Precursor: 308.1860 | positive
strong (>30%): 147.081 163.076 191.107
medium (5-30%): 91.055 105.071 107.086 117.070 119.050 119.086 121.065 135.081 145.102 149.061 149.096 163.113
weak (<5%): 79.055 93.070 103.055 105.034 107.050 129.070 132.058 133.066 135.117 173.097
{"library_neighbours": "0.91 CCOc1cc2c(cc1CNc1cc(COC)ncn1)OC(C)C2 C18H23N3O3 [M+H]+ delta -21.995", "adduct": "[M+H]+", "candidate_formulas": "C17H25NO4 (+1.2 ppm), C14H26FNO5 (-2.5 ppm), C15H22FN5O (-6.9 ppm), C17H26ClN3 (-9.1 ppm); 16 CHNOPSFCl formulas within 10 ppm", "formula": "C17H25NO4", "groups": "carboxylic acid; tertiary amine; benzene ring", "smiles": "CCCN(CC(=O)O)Cc1cc2c(cc1OCC)CC(C)O2", "name": "2-{[(5-ethoxy-2-methyl-2,3-dihydro-1-benzofuran-6-yl)methyl](propyl)amino}acetic acid", "instrument": "Bruker timsTOF Pro 2", "collision_energy": "40 eV", "ccs": "173.3"}
